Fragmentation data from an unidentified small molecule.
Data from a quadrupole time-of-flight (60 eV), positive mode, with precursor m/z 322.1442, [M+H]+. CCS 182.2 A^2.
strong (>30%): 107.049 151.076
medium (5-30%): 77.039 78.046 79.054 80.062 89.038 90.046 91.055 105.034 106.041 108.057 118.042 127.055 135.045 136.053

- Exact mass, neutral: 321.1365
- Proposed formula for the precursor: C20H20NO3+
- What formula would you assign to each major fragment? 151.076 C9H11O2+; 135.045 C8H7O2+; 127.055 C10H7+; 108.057 C7H8O+; 107.049 C7H7O+
- Which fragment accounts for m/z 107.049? C7H7O+
- What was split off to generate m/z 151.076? C11H9NO
- Diagnostic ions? 107.049 = hydroxybenzyl; 105.034 = benzoyl; 91.055 = benzyl/tropylium; 77.039 = phenyl
- Provide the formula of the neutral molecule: C20H19NO3
- Unsaturation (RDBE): 12
- Functional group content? amide; methoxy; benzene ring
- Give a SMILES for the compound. C(=O)(NCc1ccc(OC)c(OC)c1)c1ccc2ccccc2c1
